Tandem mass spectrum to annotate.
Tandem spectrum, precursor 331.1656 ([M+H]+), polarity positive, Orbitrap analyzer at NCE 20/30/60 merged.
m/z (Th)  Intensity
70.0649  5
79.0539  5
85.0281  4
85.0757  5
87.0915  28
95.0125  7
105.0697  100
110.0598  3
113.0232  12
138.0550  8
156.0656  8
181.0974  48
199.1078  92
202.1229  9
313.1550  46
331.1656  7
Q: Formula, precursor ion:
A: C18H23N2O4+
Q: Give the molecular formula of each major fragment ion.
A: 313.1550 C18H21N2O3+; 202.1229 C13H16NO+; 199.1078 C9H15N2O3+; 181.0974 C9H13N2O2+; 138.0550 C7H8NO2+; 113.0232 C5H5O3+; 105.0697 C8H9+; 87.0915 C4H11N2+
Q: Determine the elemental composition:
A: C18H22N2O4
Q: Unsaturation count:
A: 9
Q: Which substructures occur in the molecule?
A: carboxylic acid, amide, benzene ring, piperazine
Q: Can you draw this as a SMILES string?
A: Cc1ccc(CC(=O)N2CCN(C(=O)C3CC3C(=O)O)CC2)cc1
